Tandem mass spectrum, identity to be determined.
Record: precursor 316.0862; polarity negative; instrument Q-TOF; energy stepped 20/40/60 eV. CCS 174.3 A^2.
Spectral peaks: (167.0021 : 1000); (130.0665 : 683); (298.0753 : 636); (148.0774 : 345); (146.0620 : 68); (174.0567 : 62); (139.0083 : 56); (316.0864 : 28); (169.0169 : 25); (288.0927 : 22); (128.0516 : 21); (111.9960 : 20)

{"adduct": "[M-H]-", "formula": "C16H16ClN3O2", "smiles": "O=C(NCc1ccc(Cl)cn1)NC1c2ccccc2CC1O"}
